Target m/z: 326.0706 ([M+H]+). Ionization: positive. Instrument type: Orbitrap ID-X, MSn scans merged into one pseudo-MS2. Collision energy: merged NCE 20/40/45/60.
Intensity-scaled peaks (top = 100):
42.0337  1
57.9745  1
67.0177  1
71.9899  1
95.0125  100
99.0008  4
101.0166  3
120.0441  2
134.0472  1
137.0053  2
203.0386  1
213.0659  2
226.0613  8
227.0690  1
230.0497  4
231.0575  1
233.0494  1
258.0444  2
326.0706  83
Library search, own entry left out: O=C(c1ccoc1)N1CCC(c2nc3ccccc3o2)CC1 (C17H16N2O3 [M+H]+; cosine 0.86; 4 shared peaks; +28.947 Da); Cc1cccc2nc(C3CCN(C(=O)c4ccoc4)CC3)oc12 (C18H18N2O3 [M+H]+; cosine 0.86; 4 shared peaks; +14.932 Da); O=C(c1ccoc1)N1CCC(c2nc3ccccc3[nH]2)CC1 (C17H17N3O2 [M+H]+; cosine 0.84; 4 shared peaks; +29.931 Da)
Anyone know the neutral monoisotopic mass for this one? 325.0633
Best-fit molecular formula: C15H11N5O2S
Calculated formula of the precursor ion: C15H12N5O2S+
Which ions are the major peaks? 230.0497 C10H8N5S+; 95.0125 C5H3O2+
Number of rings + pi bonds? 13
Proposed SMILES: Cc1nnc2sc(-c3ccc(NC(=O)c4ccco4)cc3)nn12
